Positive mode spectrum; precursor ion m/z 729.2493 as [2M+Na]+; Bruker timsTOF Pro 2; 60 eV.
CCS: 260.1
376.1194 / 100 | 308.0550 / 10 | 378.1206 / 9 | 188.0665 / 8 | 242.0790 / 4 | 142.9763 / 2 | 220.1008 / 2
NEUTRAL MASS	353.1297
FORMULA	C17H23NO5S
FRAGMENTS	376.1194 C17H23NNaO5S+; 242.0790 C12H13NNaO3+; 188.0665 C9H11NNaO2+
SMILES	O=C(CCS(=O)(=O)C1CCCC1)Nc1ccc2c(c1)OCCCO2
NAME	3-(cyclopentanesulfonyl)-N-(3,4-dihydro-2H-1,5-benzodioxepin-7-yl)propanamide
